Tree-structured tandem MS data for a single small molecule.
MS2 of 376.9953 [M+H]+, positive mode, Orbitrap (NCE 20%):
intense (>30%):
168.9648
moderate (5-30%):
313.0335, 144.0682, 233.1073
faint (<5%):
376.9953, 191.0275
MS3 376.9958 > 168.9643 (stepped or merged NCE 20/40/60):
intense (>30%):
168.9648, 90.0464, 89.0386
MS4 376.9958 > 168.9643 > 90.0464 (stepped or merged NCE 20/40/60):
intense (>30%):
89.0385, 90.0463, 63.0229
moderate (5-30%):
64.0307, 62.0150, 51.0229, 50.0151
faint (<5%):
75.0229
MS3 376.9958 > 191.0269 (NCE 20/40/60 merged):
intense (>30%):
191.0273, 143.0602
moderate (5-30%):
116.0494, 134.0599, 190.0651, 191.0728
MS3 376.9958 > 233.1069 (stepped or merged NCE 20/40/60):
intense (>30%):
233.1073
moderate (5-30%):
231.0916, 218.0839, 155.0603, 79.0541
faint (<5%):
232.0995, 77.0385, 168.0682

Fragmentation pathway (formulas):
C16H14BrN2O2S+ -(C9H8N2O2S)-> C7H6Br+ -(Br)-> C7H6+
C16H14BrN2O2S+ -(C7H7BrO)-> C9H7N2OS+
{"formula": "C16H13BrN2O2S", "smiles": "O=S(=O)(Cc1ccc(Br)cc1)Nc1cccc2cccnc12"}
